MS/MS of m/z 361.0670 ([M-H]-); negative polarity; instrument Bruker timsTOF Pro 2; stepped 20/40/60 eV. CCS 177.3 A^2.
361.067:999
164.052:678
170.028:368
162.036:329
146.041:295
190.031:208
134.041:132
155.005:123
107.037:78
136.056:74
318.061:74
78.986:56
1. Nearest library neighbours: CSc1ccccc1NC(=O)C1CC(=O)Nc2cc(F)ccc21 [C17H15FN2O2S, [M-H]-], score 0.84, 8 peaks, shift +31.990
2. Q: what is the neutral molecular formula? C17H15FN2O4S
3. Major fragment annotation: 190.031 C10H5FNO2-, 170.028 C7H8NO2S-, 164.052 C9H7FNO-, 162.036 C9H5FNO-, 155.005 C6H5NO2S-, 146.041 C9H5FN-, 136.056 C8H7FN-, 134.041 C8H5FN-
4. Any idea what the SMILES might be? CS(=O)(=O)c1ccccc1NC(=O)C1CC(=O)Nc2cc(F)ccc21
5. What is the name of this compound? 7-fluoro-N-(2-methanesulfonylphenyl)-2-oxo-1,2,3,4-tetrahydroquinoline-4-carboxamide
